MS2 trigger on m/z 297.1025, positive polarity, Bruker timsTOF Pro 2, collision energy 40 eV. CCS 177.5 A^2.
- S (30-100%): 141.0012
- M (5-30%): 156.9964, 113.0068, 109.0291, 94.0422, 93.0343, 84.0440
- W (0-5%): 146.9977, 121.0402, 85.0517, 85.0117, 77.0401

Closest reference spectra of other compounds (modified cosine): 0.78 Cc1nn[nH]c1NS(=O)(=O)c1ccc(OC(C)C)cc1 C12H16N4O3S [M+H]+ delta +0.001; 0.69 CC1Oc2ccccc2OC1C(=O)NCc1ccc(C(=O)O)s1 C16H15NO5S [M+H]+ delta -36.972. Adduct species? [M+H]+. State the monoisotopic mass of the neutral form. 296.0943. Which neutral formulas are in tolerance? C9H14F6N2O2 (-2.4 ppm), C12H16N4O3S (+3.1 ppm), C11H19Cl2FN4 (-6.3 ppm), C6H16ClF3N6O2 (-7.8 ppm), C15H18FO3P (-8.6 ppm); 43 CHNOPSFCl formulas within 10 ppm. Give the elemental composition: C12H16N4O3S. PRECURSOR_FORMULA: C12H17N4O3S+. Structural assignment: CC(C)COc1ccc(S(=O)(=O)Nc2c[nH]nn2)cc1.
